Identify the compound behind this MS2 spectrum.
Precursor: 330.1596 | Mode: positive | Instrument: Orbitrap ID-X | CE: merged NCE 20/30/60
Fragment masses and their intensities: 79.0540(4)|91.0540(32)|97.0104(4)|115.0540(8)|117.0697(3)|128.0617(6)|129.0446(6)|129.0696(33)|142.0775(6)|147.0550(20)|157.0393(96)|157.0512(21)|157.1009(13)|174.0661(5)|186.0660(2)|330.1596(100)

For [M+H]+ the neutral molecule weighs 330.1596 - 1.0073 = 329.1523.
For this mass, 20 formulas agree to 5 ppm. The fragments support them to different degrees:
C11H17F2N9O -0.3 ppm, 61%
C13H23N5O3S +0.5 ppm, 58%
C21H19N3O -1.5 ppm, 90%
C13H21ClFN7 -2.4 ppm, 80%
C18H20FN3O2 -5.0 ppm, 90%
Rather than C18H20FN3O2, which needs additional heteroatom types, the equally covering C21H19N3O is selected (-1.5 ppm, RDBE 14).
What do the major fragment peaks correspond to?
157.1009 C12H13+, loss of C9H7N3O
157.0393 C9H5N2O+, loss of C12H15N
129.0696 C10H9+, loss of C11H11N3O
115.0540 C9H7+, loss of C12H13N3O
91.0540 C7H7+, loss of C14H13N3O; benzyl/tropylium
Substructure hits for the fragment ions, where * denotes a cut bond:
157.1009 *CC1(C*)CC(c2ccccc2)C1
157.0393 *C(=O)c1ccc2nccnc2c1
129.0696 *C1(*)CC(c2ccccc2)C1
115.0540 *CC(C*)c1ccccc1
The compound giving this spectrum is 6-{6-phenyl-2-azaspiro[3.3]heptane-2-carbonyl}quinoxaline, C21H19N3O, SMILES O=C(c1ccc2nccnc2c1)N1CC2(CC(c3ccccc3)C2)C1.
